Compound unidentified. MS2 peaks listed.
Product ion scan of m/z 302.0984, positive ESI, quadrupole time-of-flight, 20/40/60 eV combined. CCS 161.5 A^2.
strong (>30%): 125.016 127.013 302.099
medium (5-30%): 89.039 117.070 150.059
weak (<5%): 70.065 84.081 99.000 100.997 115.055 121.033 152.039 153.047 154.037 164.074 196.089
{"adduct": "[M+H]+", "neutral_mass": "301.0903", "formula": "C14H20ClNO2S", "groups": "sulfone; tertiary amine; benzene ring; aryl chloride", "smiles": "CC1CS(=O)(=O)CCN1CCCc1ccc(Cl)cc1", "name": "4-[3-(4-chlorophenyl)propyl]-3-methyl-1lambda6-thiomorpholine-1,1-dione"}
